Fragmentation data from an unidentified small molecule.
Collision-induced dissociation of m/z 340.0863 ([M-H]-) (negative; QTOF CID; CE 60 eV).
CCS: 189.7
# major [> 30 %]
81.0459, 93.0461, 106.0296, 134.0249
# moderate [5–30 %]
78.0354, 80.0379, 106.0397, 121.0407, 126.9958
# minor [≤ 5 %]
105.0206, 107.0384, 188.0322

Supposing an [M-H]- ion, M works out to 340.0863 + 1.0073 = 341.0936 Da.
Formula: C18H16ClN3O2, +1.4 ppm, RDBE 12 (one of 78 candidates at 10 ppm).
Observed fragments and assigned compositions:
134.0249 C7H4NO2-, loss of C11H11ClN2
126.9958 C6H4ClO-, loss of C12H11N3O
121.0407 C6H5N2O-, loss of C12H10ClNO
106.0397 C5H4N3-, loss of C13H11ClO2
106.0296 C6H4NO-, loss of C12H11ClN2O
93.0461 C5H5N2-, loss of C13H10ClNO2
81.0459 C4H5N2-, loss of C14H10ClNO2
80.0379 C4H4N2-, loss of C14H11ClNO2
78.0354 C5H4N-, loss of C13H11ClN2O2
Which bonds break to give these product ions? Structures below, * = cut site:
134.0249 *Oc1ccc(NC(*)=O)cc1
126.9958 *Oc1ccccc1Cl
121.0407 *C(=O)Cn1ccnc1C
106.0296 *Nc1ccc(O*)cc1
The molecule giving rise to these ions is c1(NC(=O)Cn2ccnc2C)ccc(Oc2ccccc2Cl)cc1 (C18H16ClN3O2).
